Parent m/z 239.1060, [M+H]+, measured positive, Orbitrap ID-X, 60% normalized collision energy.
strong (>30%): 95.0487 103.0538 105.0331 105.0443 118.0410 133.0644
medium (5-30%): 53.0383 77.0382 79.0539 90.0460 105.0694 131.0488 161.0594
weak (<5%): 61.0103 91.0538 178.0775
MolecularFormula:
C16H14O2
Identify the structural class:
Linear 1,3-diarylpropanoids
Anyone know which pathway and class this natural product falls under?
Shikimates and Phenylpropanoids; Flavonoids
Identify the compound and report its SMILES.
COc1ccc(C=CC(=O)c2ccccc2)cc1
What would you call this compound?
4-Methoxychalcone
